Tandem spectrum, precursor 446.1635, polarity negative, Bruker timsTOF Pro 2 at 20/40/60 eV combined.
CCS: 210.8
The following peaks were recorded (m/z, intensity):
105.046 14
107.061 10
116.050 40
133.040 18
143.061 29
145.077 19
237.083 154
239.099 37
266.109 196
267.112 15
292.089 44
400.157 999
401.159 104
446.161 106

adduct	[M+HCOO]-
formula	C23H20FN5O
groups	urea; benzene ring; pyridine; pyrazole; aryl fluoride
smiles	n1(-c2ccccc2)cc(CNC(=O)NCc2cccnc2)c(-c2ccc(F)cc2)n1
name	3-{[3-(4-fluorophenyl)-1-phenyl-1H-pyrazol-4-yl]methyl}-1-[(pyridin-3-yl)methyl]urea
